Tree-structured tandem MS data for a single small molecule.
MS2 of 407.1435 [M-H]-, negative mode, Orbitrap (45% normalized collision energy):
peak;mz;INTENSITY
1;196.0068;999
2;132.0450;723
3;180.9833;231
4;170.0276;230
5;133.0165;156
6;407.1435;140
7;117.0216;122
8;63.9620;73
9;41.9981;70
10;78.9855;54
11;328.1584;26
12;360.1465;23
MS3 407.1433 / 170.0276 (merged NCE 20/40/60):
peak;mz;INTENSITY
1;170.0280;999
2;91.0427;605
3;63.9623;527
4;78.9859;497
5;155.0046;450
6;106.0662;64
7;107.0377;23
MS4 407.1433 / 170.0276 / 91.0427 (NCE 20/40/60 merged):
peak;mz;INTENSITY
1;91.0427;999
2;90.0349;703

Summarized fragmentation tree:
C23H23N2O3S-, minus C16H15NO gives C7H8NO2S-, minus CH3O2S gives C6H5N-
{"formula": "C23H24N2O3S", "smiles": "c1ccc2c(C3CCN(C(=O)Nc4cccc(S(C)(=O)=O)c4)CC3)cccc2c1"}
